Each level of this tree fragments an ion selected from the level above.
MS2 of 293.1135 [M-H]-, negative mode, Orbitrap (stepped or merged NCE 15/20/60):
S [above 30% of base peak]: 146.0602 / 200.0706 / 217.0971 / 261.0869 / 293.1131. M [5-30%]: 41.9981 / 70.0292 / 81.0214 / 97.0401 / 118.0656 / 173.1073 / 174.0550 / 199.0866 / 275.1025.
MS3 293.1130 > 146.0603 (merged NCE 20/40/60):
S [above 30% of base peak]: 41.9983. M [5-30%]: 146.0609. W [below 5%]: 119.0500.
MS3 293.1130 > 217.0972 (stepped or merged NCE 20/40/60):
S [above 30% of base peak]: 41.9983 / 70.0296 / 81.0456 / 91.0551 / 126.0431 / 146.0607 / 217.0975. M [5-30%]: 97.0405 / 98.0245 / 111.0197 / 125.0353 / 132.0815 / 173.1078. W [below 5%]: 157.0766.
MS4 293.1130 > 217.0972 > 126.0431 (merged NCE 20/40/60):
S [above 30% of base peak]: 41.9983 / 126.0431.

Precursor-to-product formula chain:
C14H17N2O5- -(C5H9NO4)-> C9H8NO-
C14H17N2O5- -(C2H4O3)-> C12H13N2O2- -(C7H7)-> C5H6N2O2-
Which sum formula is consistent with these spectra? C14H18N2O5
What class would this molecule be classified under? Amino acids, peptides, and analogues
Best-matching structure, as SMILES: COC(=O)C(Cc1ccccc1)NC(=O)C(N)CC(=O)O
What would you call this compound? aspartame
